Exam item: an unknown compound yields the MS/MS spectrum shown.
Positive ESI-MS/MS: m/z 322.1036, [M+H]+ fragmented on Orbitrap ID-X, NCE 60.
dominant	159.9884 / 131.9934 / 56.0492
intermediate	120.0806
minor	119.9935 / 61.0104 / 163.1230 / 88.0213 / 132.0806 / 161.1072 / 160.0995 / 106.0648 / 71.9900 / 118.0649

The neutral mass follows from [M+H]+ as 322.1036 - 1.0073 = 321.0963 Da.
Filtering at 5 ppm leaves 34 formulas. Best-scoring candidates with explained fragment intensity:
C15H19N3OS2 -2.0 ppm, 100%
C11H16FN3O7 -2.8 ppm, 94%
C7H21ClFN7S2 -2.9 ppm, 78%
No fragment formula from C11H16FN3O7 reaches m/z 61.0104, yet C15H19N3OS2 explains it as C2H5S+.
Consensus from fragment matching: C15H19N3OS2 (-2.0 ppm error, RDBE 8).
How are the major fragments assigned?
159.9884 C5H6NOS2+, loss of C10H14N2
131.9934 C4H6NS2+, loss of C11H14N2O
120.0806 C8H10N+, loss of C7H10N2OS2
119.9935 C3H6NS2+, loss of C12H14N2O
56.0492 C3H6N+, loss of C12H14N2OS2
Substructures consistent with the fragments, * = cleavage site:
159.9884 *C(=O)CSC1=NCCS1
131.9934 *CSC1=NCCS1
119.9935 *SC1=NCCS1
It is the C15H19N3OS2 compound drawn as O=C(CSC1=NCCS1)N1CCN(c2ccccc2)CC1.
